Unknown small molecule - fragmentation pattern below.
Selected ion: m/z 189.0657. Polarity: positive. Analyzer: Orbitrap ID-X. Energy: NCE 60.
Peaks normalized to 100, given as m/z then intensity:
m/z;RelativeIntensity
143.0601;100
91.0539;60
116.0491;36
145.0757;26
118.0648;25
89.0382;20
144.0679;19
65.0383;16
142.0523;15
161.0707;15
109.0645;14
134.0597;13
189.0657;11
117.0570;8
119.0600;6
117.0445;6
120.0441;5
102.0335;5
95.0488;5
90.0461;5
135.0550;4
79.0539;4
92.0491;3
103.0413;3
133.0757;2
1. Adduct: [M+H]+
2. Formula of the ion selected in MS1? C10H9N2O2+
3. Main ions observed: 161.0707 C9H9N2O+, 145.0757 C9H9N2+, 144.0679 C9H8N2+, 143.0601 C9H7N2+, 142.0523 C9H6N2+
4. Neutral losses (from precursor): CO (carbon monoxide) to 161.0707; CO2 (carbon dioxide) to 145.0757; CH2O2 (formic acid (or H2O + CO)) to 143.0601
5. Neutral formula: C10H8N2O2
6. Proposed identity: 7-Methylquinoxaline-6-carboxylic acid
7. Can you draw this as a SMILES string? n1ccnc2cc(C(=O)O)c(C)cc12
